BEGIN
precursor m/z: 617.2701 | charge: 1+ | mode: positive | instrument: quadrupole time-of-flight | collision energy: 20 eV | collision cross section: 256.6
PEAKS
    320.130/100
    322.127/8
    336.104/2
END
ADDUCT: [2M+Na]+
FORMULA: C15H23NO3S
